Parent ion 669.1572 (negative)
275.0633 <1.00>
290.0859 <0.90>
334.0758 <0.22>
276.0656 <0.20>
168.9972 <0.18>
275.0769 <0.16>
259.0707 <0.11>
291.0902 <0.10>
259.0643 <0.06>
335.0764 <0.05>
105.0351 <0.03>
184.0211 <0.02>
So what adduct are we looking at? [2M-H]-
Mass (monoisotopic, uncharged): 335.0827
Which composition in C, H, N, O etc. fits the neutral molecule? C16H17NO5S
Exercise: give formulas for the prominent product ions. 334.0758 C16H16NO5S-, 290.0859 C15H16NO3S-, 168.9972 C7H5O3S-
Resolved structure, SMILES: COc1ccc(CC(=O)O)cc1S(=O)(=O)Nc1ccc(C)cc1
What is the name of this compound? 2-{4-methoxy-3-[(4-methylphenyl)sulfamoyl]phenyl}acetic acid
MS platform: Bruker timsTOF Pro 2
Collision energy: stepped 20/40/60 eV
Collision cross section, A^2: 239.8
